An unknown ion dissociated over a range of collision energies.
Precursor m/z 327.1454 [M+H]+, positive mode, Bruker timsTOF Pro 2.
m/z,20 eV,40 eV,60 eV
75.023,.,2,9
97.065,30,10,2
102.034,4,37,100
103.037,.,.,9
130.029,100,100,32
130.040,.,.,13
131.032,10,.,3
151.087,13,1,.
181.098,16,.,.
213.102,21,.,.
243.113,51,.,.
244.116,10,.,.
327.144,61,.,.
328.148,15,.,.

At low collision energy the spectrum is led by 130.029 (C8H4NO+); at high energy, 102.034 (C7H4N+) takes over.
- Which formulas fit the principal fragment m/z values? 243.113 C14H15N2O2+, 213.102 C13H13N2O+, 181.098 C9H13N2O2+, 151.087 C8H11N2O+, 130.040 C7H4N3+, 130.029 C8H4NO+, 102.034 C7H4N+, 97.065 C6H9O+
- Top-ranked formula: C17H18N4O3
- Proposed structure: Cc1noc(C(NC(=O)c2cccc(C#N)c2)C2CCOCC2)n1
